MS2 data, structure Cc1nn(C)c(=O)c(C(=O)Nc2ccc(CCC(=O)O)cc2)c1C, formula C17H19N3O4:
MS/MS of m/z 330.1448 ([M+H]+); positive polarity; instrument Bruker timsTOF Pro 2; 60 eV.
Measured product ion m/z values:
252.114 = 58 C15H14N3O+
223.095 = 31
211.086 = 24
197.071 = 50
165.066 = 39 C8H9N2O2+
137.071 = 58 C7H9N2O+
136.040 = 100 C7H6NO2+
108.045 = 93 C6H6NO+
107.050 = 22
103.055 = 25 C8H7+
80.050 = 95
77.039 = 43 C6H5+
CCS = 179.3
